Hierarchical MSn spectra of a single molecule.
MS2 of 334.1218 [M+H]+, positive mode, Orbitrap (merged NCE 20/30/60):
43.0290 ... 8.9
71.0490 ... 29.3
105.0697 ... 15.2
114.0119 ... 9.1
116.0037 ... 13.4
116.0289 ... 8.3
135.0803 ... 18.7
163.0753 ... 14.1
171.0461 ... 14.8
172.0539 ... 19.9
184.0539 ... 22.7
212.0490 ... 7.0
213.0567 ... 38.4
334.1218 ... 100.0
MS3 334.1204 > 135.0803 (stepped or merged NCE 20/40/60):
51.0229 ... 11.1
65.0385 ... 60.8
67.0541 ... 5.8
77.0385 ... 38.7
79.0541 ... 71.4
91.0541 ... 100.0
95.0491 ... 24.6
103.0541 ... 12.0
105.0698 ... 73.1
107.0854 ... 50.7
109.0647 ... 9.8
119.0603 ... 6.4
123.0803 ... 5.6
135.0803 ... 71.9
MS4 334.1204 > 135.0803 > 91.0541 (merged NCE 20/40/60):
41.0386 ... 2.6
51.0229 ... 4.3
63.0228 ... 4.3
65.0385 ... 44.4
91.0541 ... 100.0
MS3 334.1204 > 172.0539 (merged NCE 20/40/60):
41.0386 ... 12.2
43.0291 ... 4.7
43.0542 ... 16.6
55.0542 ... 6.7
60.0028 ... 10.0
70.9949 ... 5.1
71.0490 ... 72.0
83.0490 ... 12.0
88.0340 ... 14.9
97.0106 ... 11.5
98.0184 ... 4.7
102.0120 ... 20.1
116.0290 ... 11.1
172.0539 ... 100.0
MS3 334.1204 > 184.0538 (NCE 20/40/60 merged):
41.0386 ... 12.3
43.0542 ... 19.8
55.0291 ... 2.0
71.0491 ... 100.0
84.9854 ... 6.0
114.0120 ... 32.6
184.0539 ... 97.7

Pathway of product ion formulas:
C16H20N3O3S+ -(C7H9N3O2S)-> C9H11O+ -(C2H4O)-> C7H7+
C16H20N3O3S+ -(C10H10O2)-> C6H10N3OS+
C16H20N3O3S+ -(C9H10O2)-> C7H10N3OS+
Neutral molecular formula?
C16H19N3O3S
Annotation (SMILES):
C(=O)(COc1c(C)cccc1C)Nc1nnc(C2CCCO2)s1
